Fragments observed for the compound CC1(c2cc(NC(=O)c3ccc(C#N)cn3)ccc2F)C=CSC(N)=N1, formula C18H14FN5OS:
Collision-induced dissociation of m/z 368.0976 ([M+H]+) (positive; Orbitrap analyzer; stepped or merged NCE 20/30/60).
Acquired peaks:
large [>30%]: [292.089 121.040 368.099]
medium [5-30%]: [163.055 149.035 274.079 161.064 202.032 188.051 173.051 115.054 135.060]
small [<5%]: [277.065 309.115 160.056 130.040]
